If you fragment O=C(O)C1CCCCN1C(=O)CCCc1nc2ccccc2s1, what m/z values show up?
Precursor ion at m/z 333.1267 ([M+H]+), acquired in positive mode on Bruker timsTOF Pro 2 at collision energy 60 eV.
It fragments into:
84.082 92 C5H10N+
109.011 177
136.022 56 C7H6NS+
143.074 38
148.023 473 C8H6NS+
150.038 50 C8H8NS+
162.038 55 C9H8NS+
176.054 999 C10H10NS+
Ion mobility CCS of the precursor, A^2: 175.6
